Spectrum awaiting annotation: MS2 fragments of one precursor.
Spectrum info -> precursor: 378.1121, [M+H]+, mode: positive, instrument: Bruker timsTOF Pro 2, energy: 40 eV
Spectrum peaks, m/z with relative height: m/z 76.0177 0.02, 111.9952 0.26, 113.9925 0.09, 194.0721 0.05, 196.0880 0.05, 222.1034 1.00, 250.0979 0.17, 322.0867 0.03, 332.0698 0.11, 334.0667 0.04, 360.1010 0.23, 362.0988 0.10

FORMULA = C20H16ClN5O
GROUPS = amide, benzene ring, pyridine, pyrazole, aryl chloride
SMILES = c1nc(NC(=O)c2cc(-c3ccccc3)nc3c2cnn3CC)ccc1Cl
